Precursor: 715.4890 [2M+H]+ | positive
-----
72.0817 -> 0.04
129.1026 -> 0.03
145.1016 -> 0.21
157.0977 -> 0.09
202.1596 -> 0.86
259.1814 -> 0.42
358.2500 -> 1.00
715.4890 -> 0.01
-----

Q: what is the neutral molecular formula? C21H31N3O2
State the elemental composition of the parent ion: C42H63N6O4+
Write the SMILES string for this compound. Cc1ccccc1C1CC(N(C(=O)CNC(=O)C(N)C(C)C)C2CC2)C1
Instrument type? Bruker timsTOF Pro 2
CE: 20/40/60 eV combined
Collision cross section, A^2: 260.7
